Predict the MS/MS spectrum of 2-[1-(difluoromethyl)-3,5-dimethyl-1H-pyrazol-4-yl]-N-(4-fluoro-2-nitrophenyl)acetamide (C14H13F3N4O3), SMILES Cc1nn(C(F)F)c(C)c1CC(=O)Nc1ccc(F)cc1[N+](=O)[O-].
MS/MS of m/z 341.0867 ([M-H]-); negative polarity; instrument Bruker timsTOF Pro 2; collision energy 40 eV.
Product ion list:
[74.003, 8],[78.035, 4],[89.015, 49],[100.007, 100],
[120.013, 59],[123.014, 2],[125.029, 4],[133.043, 2],
[138.024, 5],[148.042, 2],[155.027, 99],[192.057, 3]
